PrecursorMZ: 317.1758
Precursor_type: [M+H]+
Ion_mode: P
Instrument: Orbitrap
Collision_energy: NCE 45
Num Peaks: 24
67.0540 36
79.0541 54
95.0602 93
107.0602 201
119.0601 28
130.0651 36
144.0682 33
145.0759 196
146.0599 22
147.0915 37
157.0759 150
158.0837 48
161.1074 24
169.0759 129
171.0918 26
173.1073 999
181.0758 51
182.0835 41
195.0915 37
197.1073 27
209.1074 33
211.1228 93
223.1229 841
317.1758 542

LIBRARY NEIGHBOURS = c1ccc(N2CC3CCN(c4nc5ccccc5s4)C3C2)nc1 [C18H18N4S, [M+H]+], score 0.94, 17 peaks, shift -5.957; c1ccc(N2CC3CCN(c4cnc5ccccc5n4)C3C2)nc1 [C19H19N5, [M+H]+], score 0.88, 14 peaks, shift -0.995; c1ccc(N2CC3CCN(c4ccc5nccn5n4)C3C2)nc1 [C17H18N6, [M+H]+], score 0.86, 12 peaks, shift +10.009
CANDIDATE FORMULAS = C16H25FO5 (-0.2 ppm), C20H20N4 (-0.9 ppm), C9H25FN6O3S (-2.4 ppm), C11H26ClFN4O3 (+2.5 ppm), C17H21FN4O (-4.5 ppm); 15 CHNOPSFCl formulas within 5 ppm
FORMULA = C20H20N4
FRAGMENTS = 223.1229 C15H15N2+; 211.1228 C14H15N2+; 173.1073 C11H13N2+; 169.0759 C11H9N2+; 157.0759 C10H9N2+; 145.0759 C9H9N2+; 107.0602 C6H7N2+; 95.0602 C5H7N2+
SMILES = c1ccc(N2CC3CCN(c4nccc5ccccc45)C3C2)nc1
